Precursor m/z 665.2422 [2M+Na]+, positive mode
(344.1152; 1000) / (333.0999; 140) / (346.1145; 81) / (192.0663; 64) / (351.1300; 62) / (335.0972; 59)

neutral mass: 321.1259
formula: C14H19N5O2S
precursor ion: C28H38N10NaO4S2+
fragments: 344.1152 C14H19N5NaO2S+
instrument: Bruker timsTOF Pro 2
collision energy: 20 eV
ccs: 248.7
